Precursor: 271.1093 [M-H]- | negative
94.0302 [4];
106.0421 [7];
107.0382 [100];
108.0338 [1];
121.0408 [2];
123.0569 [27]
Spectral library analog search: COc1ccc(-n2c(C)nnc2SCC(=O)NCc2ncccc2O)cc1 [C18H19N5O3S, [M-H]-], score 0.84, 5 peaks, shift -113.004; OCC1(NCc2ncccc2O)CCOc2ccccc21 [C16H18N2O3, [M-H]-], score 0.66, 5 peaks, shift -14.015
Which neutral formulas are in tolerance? C8H22ClN4O2P (-1.2 ppm), C15H16N2O3 (+1.8 ppm), C11H20F3O2P (+4.7 ppm), C9H18F2N2O5 (-6.6 ppm), C15H16F4 (-8.2 ppm); 28 CHNOPSFCl formulas within 10 ppm
Predicted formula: C15H16N2O3
What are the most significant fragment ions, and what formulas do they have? 123.0569 C6H7N2O-, 107.0382 C6H5NO-, 106.0421 C7H6O-
Putative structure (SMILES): COc1cccc(CC(=O)NCc2ncccc2O)c1
MS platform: Bruker timsTOF Pro 2
Energy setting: 60 eV
CCS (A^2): 162.0
